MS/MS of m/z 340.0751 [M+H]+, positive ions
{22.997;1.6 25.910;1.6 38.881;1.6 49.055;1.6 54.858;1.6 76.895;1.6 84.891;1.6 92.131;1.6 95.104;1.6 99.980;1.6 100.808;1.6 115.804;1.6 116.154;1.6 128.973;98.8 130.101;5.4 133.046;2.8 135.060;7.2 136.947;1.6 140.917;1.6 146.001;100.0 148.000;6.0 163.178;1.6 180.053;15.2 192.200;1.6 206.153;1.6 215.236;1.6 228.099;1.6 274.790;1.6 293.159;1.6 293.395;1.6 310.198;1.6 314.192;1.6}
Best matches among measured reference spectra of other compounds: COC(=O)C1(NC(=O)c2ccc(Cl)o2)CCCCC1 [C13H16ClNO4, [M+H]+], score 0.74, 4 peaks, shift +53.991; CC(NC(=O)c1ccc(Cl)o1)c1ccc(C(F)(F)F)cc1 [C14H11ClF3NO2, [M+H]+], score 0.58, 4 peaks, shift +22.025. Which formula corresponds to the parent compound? C16H15ClFNO4. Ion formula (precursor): C16H16ClFNO4+. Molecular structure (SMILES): c1(Cl)occc1C(=O)NC(C)(CC(=O)OC)c1ccc(F)cc1. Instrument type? Bruker timsTOF Pro 2. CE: 40 eV. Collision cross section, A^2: 253.5.
